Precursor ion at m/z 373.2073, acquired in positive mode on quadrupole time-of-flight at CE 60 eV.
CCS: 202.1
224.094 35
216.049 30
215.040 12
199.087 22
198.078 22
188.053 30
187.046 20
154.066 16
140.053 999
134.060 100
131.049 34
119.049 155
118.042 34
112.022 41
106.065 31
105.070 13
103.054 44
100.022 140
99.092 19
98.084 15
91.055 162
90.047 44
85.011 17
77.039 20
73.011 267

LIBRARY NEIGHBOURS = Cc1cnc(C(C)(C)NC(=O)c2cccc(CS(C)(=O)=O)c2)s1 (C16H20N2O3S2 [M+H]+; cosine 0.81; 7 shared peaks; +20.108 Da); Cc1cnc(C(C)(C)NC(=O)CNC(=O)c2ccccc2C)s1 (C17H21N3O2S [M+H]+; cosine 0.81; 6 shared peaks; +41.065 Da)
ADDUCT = [M+H]+
NEUTRAL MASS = 372.1984
CANDIDATE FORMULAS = C12H24F4N8O (-2.4 ppm), C16H34ClFN2O2S (-3.6 ppm), C12H30ClFN8S (+3.6 ppm), C20H28N4OS (+4.4 ppm); 57 CHNOPSFCl formulas within 10 ppm
FORMULA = C20H28N4OS
PRECURSOR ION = C20H29N4OS+
FRAGMENTS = 140.053 C7H10NS+, 119.049 C8H7O+, 91.055 C7H7+
GROUPS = amide, tertiary amine, benzene ring, piperazine, thiazole
SMILES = C(=O)(NC(C)(C)c1ncc(C)s1)c1cccc(CN2CCN(C)CC2)c1
